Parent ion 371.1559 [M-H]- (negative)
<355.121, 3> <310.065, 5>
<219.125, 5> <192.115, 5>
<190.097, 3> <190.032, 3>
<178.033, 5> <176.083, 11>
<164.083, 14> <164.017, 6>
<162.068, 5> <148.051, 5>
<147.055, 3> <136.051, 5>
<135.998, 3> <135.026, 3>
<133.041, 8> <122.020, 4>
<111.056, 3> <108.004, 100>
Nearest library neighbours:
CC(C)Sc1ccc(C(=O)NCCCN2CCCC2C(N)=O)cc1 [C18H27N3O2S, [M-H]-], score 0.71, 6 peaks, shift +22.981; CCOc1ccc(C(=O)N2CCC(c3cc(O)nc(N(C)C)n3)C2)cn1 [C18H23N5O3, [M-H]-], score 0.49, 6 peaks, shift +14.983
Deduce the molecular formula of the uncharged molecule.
C19H24N4O2S
Output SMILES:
CSc1ccc(C(=O)N2CCCC(c3n[nH]cc3C(=O)N(C)C)C2)cc1
Name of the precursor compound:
N,N-dimethyl-3-{1-[4-(methylsulfanyl)benzoyl]piperidin-3-yl}-1H-pyrazole-4-carboxamide
Instrument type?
Bruker timsTOF Pro 2
Collision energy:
60 eV
Collision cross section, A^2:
191.2
